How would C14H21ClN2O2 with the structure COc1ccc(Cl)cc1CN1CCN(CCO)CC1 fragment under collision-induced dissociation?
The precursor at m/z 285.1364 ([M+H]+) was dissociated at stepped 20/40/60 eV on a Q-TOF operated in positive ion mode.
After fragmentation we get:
over 30%:
125.016,155.026,285.137
5 to 30%:
89.039,91.055,99.000,127.032,129.103
up to 5%:
153.022
